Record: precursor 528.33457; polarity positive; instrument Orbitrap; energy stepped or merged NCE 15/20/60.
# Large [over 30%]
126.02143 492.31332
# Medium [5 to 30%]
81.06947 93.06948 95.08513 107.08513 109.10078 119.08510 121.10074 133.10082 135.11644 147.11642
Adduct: [M+H]+
Formula: C28H49NO6S
Groups: amide, alcohol, sulfonic acid, steroid-type tetracycle
Smiles: CCC1C(O)C2C3CCC(C(C)CCC(=O)NCCS(=O)(=O)O)C3(C)CCC2C2(C)CCC(O)CC12
Name: Tauro-Obeticholic acid
